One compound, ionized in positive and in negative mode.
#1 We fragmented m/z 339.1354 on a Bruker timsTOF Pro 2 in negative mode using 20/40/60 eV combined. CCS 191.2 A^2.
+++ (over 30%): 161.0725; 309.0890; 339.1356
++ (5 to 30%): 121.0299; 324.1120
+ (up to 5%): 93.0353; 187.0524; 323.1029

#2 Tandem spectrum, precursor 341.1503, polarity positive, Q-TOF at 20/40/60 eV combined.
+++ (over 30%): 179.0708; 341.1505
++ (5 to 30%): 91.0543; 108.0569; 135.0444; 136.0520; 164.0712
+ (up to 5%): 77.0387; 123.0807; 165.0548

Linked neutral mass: 340.1427 from 339.1354 as [M-H]-; 340.1430 from 341.1503 as [M+H]+
FORMULA: C19H20N2O4
FRAGMENTS: from the [M-H]- precursor, 324.1120 C18H16N2O4-; 309.0890 C17H13N2O4-; 187.0524 C10H7N2O2-; 161.0725 C9H9N2O-
SMILES: COc1ccc(C(=O)Nc2ccc3c(c2)CCNC3=O)c(C)c1OC
NAME: 3,4-dimethoxy-2-methyl-N-(1-oxo-1,2,3,4-tetrahydroisoquinolin-6-yl)benzamide
